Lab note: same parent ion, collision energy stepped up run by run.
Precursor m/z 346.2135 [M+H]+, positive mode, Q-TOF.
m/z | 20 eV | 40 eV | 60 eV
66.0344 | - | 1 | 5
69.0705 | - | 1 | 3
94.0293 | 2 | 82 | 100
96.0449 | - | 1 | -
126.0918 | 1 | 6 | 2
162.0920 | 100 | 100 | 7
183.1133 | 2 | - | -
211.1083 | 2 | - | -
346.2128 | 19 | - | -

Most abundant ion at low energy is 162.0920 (C10H12NO+); at high energy it is 94.0293 (C5H4NO+).
What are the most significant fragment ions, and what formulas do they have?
162.0920 C10H12NO+, 94.0293 C5H4NO+
Formula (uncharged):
C19H27N3O3
Resolved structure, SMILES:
n1(C2CCCC2)cccc1C(=O)N1CC2COCCC2(C(=O)NC)C1
